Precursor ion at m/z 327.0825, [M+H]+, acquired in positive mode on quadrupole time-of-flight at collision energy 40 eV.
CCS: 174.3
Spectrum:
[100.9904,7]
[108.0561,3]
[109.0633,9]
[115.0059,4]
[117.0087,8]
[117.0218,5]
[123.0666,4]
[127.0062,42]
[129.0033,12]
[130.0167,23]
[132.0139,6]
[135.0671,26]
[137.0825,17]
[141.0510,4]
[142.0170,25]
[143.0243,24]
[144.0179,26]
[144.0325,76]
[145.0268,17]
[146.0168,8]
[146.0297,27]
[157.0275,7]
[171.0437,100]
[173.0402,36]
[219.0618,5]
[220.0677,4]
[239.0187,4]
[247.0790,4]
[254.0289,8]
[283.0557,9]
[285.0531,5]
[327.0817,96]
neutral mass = 326.0746
formula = C14H13ClF2N4O
fragments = 283.0557 C12H10ClF2N4+, 171.0437 C6H8ClN4+, 145.0268 C4H6ClN4+, 144.0325 C5H7ClN3+, 142.0170 C5H5ClN3+, 137.0825 C6H9N4+, 135.0671 C6H7N4+, 130.0167 C4H5ClN3+
rdbe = 9
name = 5-chloro-6-[2-(3,4-difluorophenyl)morpholin-4-yl]pyrimidin-4-amine
smiles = Nc1ncnc(N2CCOC(c3ccc(F)c(F)c3)C2)c1Cl
